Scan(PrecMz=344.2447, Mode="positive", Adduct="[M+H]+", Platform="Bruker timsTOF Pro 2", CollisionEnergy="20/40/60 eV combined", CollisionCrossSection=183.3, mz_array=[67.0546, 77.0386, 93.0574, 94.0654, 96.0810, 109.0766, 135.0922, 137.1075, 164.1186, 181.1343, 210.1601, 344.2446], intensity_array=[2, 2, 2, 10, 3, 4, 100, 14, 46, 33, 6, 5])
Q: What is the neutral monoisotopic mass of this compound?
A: 343.2372
Q: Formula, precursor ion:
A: C19H30N5O+
Q: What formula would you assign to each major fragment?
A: 181.1343 C10H17N2O+, 164.1186 C9H14N3+, 135.0922 C8H11N2+
Q: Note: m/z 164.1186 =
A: C9H14N3+
Q: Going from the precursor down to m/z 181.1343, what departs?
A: C9H13N3
Q: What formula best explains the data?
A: C19H29N5O
Q: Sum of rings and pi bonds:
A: 8
Q: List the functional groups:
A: secondary amine, pyrazole, pyrimidine
Q: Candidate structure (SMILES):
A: CCn1cc(C2OCCCC2CNC(C)c2cnc(C)nc2C)cn1
